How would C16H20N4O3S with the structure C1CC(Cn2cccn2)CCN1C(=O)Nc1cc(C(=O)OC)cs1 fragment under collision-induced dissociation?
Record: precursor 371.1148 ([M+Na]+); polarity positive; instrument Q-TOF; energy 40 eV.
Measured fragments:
above 30% of base peak: 98.097 [C6H12N+]
5-30%: 84.082 [C5H10N+],96.081 [C6H10N+],110.098 [C7H12N+],114.092 [C6H12NO+],127.124,129.139,154.123,166.123,200.973 [C7H2N2NaO2S+],242.985,340.074 [C15H15N3NaO3S+],371.116 [C16H20N4NaO3S+]
below 5%: 69.034 [C4H5O+]
